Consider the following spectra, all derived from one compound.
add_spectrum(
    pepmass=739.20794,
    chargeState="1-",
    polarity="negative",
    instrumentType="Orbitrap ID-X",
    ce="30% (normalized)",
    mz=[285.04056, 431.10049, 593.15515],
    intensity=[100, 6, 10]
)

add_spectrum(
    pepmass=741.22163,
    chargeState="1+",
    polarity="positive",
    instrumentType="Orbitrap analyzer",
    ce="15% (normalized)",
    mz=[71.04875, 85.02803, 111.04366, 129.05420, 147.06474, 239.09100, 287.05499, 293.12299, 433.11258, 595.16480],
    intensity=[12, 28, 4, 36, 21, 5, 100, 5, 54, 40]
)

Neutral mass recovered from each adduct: 740.2152 from 739.20794 as [M-H]-, 740.2144 from 741.22163 as [M+H]+.
FORMULA	C33H40O19
FRAGMENTS	from the [M+H]+ precursor, 595.16480 C27H31O15+, 433.11258 C21H21O10+, 287.05499 C15H11O6+, 129.05420 C6H9O3+, 85.02803 C4H5O2+
NP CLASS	Shikimates and Phenylpropanoids; Flavonoids
SMILES	CC1OC(Oc2c(-c3ccc(O)cc3)oc3cc(OC4OC(C)C(O)C(O)C4OC4OC(CO)C(O)C(O)C4O)cc(O)c3c2=O)C(O)C(O)C1O
NAME	Grosvenorine
MAIN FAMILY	Crassulaceae
